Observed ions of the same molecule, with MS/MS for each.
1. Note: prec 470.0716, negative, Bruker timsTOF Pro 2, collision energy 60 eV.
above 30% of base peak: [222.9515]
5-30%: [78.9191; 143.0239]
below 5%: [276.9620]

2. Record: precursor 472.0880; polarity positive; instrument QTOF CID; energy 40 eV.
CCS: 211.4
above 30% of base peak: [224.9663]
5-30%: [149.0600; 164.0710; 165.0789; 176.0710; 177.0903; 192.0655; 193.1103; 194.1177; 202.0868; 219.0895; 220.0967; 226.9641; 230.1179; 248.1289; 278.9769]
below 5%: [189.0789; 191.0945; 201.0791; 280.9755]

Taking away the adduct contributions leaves 471.0789 from 470.0716 as [M-H]-; 471.0807 from 472.0880 as [M+H]+.
1. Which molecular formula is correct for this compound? C22H22BrN3O4
2. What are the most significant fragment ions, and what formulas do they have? from the [M+H]+ precursor, 278.9769 C11H8BrN2O2+, 248.1289 C14H18NO3+, 224.9663 C8H6BrN2O+, 193.1103 C11H15NO2+, 165.0789 C9H11NO2+
3. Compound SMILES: c12cc(NC(=O)CCn3cnc4ccc(Br)cc4c3=O)c(OCC)cc1CC(C)O2
